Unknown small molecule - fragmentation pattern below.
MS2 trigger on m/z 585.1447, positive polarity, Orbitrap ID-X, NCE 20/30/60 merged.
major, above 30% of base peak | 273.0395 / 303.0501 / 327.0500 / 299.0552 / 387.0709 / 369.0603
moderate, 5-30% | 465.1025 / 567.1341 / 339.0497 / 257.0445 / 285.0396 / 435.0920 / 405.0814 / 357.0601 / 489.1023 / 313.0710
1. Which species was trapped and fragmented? [M+H]+
2. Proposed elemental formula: C25H28O16
3. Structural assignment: C1(c2c(O)cc3oc4cc(O)c(OC5OC(CO)C(O)C(O)C5O)cc4c(=O)c3c2O)OC(CO)C(O)C(O)C1O
4. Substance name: Neomangiferin
